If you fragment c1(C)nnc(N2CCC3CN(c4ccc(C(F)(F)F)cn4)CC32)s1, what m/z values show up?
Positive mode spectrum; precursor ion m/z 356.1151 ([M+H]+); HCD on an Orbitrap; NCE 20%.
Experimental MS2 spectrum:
[194.0742, 3] C9H12N3S+,[241.0944, 5] C12H12F3N2+,[336.1090, 26] C15H16F2N5S+,[356.1150, 100] C15H17F3N5S+
